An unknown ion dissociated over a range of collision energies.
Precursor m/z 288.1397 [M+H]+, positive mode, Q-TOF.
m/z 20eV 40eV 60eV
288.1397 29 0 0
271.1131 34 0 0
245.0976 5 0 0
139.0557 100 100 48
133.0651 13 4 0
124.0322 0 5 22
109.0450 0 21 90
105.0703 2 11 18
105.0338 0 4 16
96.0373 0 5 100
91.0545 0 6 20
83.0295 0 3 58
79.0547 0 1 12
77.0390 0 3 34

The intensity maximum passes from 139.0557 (C8H8FO+) at low energy to 96.0373 (C6H5F+) at high energy.
FORMULA: C17H18FNO2
SMILES: COc1cccc(CNC2COc3ccccc3C2)c1F
NAME: N-[(2-fluoro-3-methoxyphenyl)methyl]-3,4-dihydro-2H-1-benzopyran-3-amine
